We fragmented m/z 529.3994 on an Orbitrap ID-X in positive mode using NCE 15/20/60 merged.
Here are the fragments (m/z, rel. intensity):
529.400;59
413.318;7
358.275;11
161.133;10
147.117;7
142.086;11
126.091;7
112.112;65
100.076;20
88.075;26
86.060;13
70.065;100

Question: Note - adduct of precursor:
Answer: [M]+
Question: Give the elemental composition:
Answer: C32H53N2O4+
Question: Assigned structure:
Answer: C=CC[N+]1(C2CC3C4CCC5CC(O)C(N6CCOCC6)CC5(C)C4CCC3(C)C2OC(C)=O)CCCC1
Question: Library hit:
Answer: Rocuronium
